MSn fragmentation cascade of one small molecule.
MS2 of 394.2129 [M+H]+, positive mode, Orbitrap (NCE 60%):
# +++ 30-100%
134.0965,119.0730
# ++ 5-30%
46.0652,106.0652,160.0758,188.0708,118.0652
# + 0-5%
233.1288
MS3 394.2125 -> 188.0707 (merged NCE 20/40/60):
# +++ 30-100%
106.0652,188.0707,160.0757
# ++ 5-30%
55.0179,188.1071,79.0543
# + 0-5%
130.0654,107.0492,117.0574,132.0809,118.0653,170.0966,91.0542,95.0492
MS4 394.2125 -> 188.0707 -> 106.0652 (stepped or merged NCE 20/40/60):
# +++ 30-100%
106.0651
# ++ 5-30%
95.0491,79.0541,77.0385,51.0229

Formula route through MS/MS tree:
C23H28N3O3+ -(C12H18N2O)-> C11H10NO2+ -(C4H2O2)-> C7H8N+
formula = C23H27N3O3
smiles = CCc1ccccc1N1CC(C(=O)Nc2ccc(CC(=O)N(C)C)cc2)CC1=O
